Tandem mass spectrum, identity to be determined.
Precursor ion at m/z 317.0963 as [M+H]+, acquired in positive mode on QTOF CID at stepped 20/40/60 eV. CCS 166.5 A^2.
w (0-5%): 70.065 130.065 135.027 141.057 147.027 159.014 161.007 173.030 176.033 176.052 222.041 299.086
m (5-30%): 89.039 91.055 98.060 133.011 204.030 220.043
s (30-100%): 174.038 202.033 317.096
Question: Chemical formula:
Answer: C16H16N2O3S
Question: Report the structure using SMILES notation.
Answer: Cc1nc(-c2cccc(C(=O)OCC3CCC(=O)N3)c2)cs1
